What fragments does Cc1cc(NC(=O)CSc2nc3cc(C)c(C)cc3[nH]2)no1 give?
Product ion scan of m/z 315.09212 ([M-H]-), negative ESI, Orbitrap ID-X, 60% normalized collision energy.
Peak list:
57.97502:5 82.01650:2 97.03989:9 145.07599:31 162.03729:3 176.03995:9 177.04784:24 188.03993:3 189.04770:100 217.04239:3
